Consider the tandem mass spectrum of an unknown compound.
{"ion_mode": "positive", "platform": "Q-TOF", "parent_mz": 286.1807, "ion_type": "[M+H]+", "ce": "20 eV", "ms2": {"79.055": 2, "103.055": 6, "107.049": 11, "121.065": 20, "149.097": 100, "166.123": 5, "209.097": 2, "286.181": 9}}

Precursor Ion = C18H24NO2+
Formula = C18H23NO2
Rdbe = 8
Smiles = CC(C)Oc1cccc(CNC(CO)c2ccccc2)c1
Name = 2-phenyl-2-({[3-(propan-2-yloxy)phenyl]methyl}amino)ethan-1-ol
